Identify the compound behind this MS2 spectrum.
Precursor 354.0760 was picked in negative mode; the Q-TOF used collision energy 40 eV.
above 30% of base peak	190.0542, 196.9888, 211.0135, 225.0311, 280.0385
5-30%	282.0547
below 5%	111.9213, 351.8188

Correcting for [M-H]-, the parent compound comes out at 354.0760 + 1.0073 = 355.0833 Da.
formula_candidates=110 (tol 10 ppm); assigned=C16H18ClNO6; error=+2.8 ppm; rdbe=8
Main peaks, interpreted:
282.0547 C13H13ClNO4-, loss of C3H4O2
280.0385 C13H11ClNO4-, loss of C3H6O2 (methyl acetate or propionic acid)
196.9888 C8H4ClNO3-, loss of C8H13O3
Name: 2-[1-(8-chloro-2,3-dihydro-1,4-benzodioxin-6-yl)-N-(oxan-4-yl)formamido]acetic acid; Formula: C16H18ClNO6; SMILES: O=C(O)CN(C(=O)c1cc(Cl)c2c(c1)OCCO2)C1CCOCC1
